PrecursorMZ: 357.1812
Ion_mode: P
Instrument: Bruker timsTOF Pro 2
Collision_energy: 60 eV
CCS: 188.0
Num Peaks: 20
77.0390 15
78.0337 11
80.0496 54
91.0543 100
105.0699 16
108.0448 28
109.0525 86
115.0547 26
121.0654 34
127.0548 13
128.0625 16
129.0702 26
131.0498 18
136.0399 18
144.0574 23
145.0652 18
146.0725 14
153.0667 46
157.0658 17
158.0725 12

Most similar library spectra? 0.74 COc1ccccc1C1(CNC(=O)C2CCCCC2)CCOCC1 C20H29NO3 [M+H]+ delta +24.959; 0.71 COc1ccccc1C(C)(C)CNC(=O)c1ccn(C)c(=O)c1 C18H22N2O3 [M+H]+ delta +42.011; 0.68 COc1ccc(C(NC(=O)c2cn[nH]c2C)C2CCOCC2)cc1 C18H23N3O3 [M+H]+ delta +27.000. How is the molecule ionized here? [M+H]+. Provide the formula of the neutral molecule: C20H24N2O4. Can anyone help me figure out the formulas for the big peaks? 109.0525 C6H7NO+, 91.0543 C7H7+, 80.0496 C5H6N+. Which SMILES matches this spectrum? COc1ccccc1C1(CNC(=O)c2ccn(C)c(=O)c2)CCOCC1.
